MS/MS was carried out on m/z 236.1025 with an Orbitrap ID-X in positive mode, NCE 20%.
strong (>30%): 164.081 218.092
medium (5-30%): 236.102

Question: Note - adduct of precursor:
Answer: [M+H]+
Question: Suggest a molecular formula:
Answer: C11H13N3O3
Question: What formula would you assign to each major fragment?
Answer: 218.092 C11H12N3O2+; 164.081 C8H10N3O+
Question: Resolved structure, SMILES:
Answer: Cc1cc(=O)n(CCC(=O)O)c2nn(C)cc12
